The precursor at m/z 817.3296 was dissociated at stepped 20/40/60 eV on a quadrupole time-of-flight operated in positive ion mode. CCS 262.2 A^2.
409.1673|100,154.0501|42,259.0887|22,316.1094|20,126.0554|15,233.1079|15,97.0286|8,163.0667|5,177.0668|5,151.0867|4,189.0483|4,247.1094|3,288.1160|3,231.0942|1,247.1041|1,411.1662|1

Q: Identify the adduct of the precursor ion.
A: [2M+H]+
Q: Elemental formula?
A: C22H21FN4O3
Q: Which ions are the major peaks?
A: 409.1673 C22H22FN4O3+, 316.1094 C16H15FN3O3+, 154.0501 C7H8NO3+
Q: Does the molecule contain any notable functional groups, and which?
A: amide, benzene ring, pyrazole, aryl fluoride
Q: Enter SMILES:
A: C1(C(=O)NCC(=O)Nc2ccccc2)CCOC1c1cnn(-c2ccccc2F)c1
